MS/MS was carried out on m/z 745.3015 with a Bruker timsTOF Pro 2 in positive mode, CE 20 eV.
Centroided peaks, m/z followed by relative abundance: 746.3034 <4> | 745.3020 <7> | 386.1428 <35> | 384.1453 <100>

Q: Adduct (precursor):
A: [2M+Na]+
Q: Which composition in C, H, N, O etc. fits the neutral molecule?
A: C19H24ClN3O2
